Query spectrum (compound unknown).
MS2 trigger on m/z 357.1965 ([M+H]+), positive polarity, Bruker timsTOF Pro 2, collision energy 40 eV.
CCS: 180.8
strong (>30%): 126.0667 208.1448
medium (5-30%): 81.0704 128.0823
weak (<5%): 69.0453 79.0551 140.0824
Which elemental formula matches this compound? C16H28N4O3S. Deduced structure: Cn1nc(CC2CCCCC2NS(=O)(=O)CC2CCC2)n(C)c1=O.
